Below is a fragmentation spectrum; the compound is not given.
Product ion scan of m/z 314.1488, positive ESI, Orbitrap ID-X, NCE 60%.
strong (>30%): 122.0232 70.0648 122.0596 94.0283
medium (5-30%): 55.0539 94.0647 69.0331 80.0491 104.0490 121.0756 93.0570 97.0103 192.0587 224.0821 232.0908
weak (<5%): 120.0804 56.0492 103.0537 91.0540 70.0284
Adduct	[M+H]+
Neutral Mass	313.1426
Precursor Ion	C17H20N3O3+
Fragments	122.0596 C7H8NO+, 122.0232 C6H4NO2+, 94.0647 C6H8N+, 94.0283 C5H4NO+, 55.0539 C4H7+
Formula	C17H19N3O3
Rdbe	10
Groups	amide, alcohol, pyridine
Smiles	O=C(NCC(O)c1ccccn1)c1ccnc(OCC2CC2)c1
